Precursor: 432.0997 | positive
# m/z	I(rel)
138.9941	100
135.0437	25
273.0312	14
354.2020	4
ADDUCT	[M+H-H2O]+
FORMULA	C25H20ClNO5
FRAGMENTS	138.9941 C7H4ClO+, 135.0437 C8H7O2+
SMILES	c1(Cl)ccc(C(=O)C(C)C2(O)C(=O)N(Cc3ccc4c(c3)OCO4)c3ccccc32)cc1
INSTRUMENT	Orbitrap ID-X
COLLISION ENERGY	NCE 15
